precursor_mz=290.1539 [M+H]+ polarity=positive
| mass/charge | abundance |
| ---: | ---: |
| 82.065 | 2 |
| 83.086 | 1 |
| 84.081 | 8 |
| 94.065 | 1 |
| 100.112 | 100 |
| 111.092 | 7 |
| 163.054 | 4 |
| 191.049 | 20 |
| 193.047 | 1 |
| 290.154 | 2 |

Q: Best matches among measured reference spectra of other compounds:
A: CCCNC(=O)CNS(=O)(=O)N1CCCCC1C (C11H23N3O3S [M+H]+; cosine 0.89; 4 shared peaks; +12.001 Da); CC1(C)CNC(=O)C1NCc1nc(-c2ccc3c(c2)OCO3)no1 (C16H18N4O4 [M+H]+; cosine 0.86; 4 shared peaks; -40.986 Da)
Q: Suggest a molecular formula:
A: C12H23N3O3S
Q: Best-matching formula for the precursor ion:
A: C12H24N3O3S+
Q: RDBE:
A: 3
Q: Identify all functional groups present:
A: lactam, sulfonamide
Q: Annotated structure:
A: C1CCCC(NS(=O)(=O)N2CCCCCC2)C(=O)N1
Q: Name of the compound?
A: N-(2-oxoazepan-3-yl)azepane-1-sulfonamide
Q: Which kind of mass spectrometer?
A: Bruker timsTOF Pro 2
Q: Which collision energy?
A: 20/40/60 eV combined
Q: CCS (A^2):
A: 161.3
